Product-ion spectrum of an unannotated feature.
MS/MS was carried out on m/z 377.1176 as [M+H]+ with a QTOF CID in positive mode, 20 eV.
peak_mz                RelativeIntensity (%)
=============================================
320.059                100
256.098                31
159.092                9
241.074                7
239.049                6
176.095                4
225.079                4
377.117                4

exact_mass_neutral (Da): 376.1093. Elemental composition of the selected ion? C18H21N2O5S+. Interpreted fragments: 320.059 C15H14NO5S+, 176.095 C10H12N2O+, 159.092 C10H11N2+. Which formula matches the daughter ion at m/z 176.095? C10H12N2O+. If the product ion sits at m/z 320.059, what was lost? C3H7N. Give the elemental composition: C18H20N2O5S. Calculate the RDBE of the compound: 10. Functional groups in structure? amide; methoxy; aniline nitrogen; sulfonamide; benzene ring. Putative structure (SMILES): c1ccc(NS(=O)(=O)c2cc(OC)ccc2OC)c(C(=O)NCC=C)c1.
